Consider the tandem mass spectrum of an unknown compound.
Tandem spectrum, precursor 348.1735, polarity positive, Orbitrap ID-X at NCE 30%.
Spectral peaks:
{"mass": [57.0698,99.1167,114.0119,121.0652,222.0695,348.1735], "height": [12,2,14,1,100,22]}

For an [M+H]+ ion, the uncharged species has mass 348.1735 - 1.0073 = 347.1662 Da.
Elemental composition C18H25N3O2S (-1.5 ppm, RDBE 8), picked from 27 formulas within 5 ppm.
Explaining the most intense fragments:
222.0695 C10H12N3OS+, loss of C8H14O
114.0119 C3H4N3S+, loss of C15H22O2
57.0698 C4H9+, loss of C14H17N3O2S; butyl cation
In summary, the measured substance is CCCCC(CC)C(=O)Nc1nnc(Cc2ccc(OC)cc2)s1, of composition C18H25N3O2S.
